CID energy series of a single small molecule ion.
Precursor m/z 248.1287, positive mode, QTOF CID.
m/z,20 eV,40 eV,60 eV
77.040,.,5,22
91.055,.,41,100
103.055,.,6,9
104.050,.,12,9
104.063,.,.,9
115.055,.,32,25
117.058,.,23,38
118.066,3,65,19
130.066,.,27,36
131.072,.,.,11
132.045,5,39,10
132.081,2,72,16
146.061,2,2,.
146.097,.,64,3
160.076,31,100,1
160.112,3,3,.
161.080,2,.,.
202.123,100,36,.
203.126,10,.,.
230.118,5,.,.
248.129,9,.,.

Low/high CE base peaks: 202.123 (C13H16NO+) / 91.055 (C7H7+).
adduct	[M+H]+
formula	C14H17NO3
smiles	CC(C)c1ccc(N2CCC(C(=O)O)C2=O)cc1
